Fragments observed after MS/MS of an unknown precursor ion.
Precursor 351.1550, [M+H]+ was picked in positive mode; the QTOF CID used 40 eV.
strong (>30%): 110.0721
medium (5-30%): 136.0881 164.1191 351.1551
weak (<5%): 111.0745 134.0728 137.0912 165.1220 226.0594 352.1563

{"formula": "C16H17F3N6", "smiles": "Cn1ccnc1N1CCC(Nc2nc(C(F)(F)F)ccc2C#N)CC1"}
